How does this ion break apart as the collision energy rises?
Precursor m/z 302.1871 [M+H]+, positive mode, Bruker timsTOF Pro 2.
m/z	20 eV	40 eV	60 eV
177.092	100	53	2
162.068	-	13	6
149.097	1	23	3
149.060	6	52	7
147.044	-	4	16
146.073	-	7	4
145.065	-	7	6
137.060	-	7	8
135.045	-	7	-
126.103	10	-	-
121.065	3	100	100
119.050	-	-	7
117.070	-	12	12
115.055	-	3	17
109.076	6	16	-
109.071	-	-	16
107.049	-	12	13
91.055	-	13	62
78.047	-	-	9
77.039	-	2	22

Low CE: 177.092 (C11H13O2+) most intense. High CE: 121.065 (C8H9O+) most intense.
Question: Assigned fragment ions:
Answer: 177.092 C11H13O2+, 149.097 C10H13O+, 149.060 C9H9O2+, 147.044 C9H7O2+, 126.103 C6H12N3+, 121.065 C8H9O+, 117.070 C9H9+, 115.055 C9H7+
Question: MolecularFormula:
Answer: C17H23N3O2
Question: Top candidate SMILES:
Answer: COc1ccc2c(c1)C(NCCCn1cccn1)CCCO2
Question: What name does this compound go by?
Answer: 7-methoxy-N-[3-(1H-pyrazol-1-yl)propyl]-2,3,4,5-tetrahydro-1-benzoxepin-5-amine
